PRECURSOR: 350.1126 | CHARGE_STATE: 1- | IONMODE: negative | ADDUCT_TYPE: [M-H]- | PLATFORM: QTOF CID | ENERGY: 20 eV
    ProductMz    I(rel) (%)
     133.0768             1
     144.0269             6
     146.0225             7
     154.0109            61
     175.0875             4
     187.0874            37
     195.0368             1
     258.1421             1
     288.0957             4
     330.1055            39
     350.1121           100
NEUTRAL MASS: 351.1195
FORMULA: C17H16F3N3O2
FRAGMENTS: 330.1055 C17H14F2N3O2-; 187.0874 C11H11N2O-; 175.0875 C10H11N2O-; 154.0109 C7H2F2NO-; 146.0225 C6H3F3N-
GROUPS: amide, aniline nitrogen, benzene ring, aryl fluoride
SMILES: CC(=O)Nc1cccc(NC(C)C(=O)Nc2ccc(F)c(F)c2F)c1
NAME: 2-[(3-acetamidophenyl)amino]-N-(2,3,4-trifluorophenyl)propanamide
